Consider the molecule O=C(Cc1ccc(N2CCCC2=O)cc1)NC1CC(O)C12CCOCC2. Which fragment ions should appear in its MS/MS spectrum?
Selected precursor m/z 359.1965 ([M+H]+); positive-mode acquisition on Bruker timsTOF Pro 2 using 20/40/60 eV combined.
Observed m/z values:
[
- 359.1969=37%
- 341.1869=19%
- 311.1759=6%
- 219.1136=17%
- 202.0871=27%
- 174.0920=100%
- 140.1077=40%
- 123.0810=12%
- 122.0972=9%
- 110.0970=6%
- 106.0657=13%
- 105.0704=6%
]
